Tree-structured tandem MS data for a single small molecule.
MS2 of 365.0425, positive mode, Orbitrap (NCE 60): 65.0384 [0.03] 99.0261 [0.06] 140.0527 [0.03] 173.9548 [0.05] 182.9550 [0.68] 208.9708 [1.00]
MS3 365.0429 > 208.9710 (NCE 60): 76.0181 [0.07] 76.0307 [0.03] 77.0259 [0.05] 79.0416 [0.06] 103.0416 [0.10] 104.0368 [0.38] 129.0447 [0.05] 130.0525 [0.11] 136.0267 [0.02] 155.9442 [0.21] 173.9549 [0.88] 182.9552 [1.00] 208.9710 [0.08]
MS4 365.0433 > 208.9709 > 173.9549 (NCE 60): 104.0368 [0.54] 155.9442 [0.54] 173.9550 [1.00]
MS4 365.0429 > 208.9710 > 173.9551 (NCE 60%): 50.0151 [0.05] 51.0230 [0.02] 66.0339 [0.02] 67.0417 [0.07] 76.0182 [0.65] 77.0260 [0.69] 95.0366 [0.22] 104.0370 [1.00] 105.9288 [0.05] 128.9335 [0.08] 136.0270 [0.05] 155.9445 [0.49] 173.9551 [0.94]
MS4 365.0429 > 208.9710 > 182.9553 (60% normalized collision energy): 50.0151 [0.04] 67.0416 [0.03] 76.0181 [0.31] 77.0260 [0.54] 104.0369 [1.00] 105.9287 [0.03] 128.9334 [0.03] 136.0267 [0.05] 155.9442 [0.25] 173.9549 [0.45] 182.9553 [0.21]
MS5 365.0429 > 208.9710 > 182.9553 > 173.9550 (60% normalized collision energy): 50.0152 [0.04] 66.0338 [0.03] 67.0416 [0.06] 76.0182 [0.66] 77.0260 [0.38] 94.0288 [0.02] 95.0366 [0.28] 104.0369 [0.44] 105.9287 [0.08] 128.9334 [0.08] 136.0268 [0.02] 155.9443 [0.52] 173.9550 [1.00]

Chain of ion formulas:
C15H18BrN4S+ -(C7H12N2S)-> C8H6BrN2+ -(C2H2)-> C6H4BrN2+
Q: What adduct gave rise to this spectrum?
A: [M+H]+
Q: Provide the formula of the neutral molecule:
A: C15H17BrN4S
Q: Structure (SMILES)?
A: Cc1nc(C)c(CCNCc2cn3ccc(Br)cc3n2)s1
